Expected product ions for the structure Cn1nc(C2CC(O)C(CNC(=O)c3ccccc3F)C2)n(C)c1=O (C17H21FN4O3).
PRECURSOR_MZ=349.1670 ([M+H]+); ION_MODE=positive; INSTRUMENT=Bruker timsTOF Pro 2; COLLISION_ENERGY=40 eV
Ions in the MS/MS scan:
strong (>30%): 123.0244 192.1139
medium (5-30%): 95.0296 114.0665 126.0667 135.0921
weak (<5%): 77.0387 79.0546 94.0655 164.0824 177.0905 180.1135
CCS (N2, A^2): 179.7
